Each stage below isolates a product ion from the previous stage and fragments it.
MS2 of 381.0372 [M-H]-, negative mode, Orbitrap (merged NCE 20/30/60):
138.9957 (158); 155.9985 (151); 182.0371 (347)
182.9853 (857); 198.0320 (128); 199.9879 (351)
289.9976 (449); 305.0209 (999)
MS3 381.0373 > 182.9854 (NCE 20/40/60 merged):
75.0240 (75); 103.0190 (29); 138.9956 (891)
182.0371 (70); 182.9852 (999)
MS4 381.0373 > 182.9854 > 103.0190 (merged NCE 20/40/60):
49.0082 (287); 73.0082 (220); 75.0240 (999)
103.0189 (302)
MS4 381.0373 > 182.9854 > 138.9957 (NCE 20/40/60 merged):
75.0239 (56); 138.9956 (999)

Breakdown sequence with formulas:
C17H14ClO8- -(C9H10O5)-> C8H4ClO3- -(CHClO2)-> C7H3O-
C17H14ClO8- -(C9H10O5)-> C8H4ClO3- -(CO2)-> C7H4ClO-
FORMULA	C17H15ClO8
SMILES	COC(=O)c1cc(O)cc(OC)c1Oc1c(Cl)c(C)cc(O)c1C(=O)O
